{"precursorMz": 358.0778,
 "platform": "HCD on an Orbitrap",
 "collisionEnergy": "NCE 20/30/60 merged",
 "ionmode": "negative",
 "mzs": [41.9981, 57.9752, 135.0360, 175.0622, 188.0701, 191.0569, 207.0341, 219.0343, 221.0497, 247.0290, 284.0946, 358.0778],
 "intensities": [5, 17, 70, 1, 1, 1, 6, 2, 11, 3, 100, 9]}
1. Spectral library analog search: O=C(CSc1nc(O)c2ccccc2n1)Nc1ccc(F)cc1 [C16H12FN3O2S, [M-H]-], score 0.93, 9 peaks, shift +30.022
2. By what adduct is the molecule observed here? [M-H]-
3. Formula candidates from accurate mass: C16H14FN5O2S (-0.4 ppm), C11H15ClFN9S (+2.0 ppm), C10H17Cl2F2N7O (+3.1 ppm), C11H23ClN3O4PS (+4.3 ppm); 53 CHNOPSFCl formulas within 5 ppm
4. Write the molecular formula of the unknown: C16H14FN5O2S
5. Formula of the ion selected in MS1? C16H13FN5O2S-
6. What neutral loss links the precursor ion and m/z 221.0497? C7H4FNO
7. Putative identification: 2-[(6,7-dimethyl-4-oxo-3,4-dihydropteridin-2-yl)sulfanyl]-N-(4-fluorophenyl)acetamide
8. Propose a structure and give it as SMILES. Cc1nc2nc(SCC(=O)Nc3ccc(F)cc3)[nH]c(=O)c2nc1C
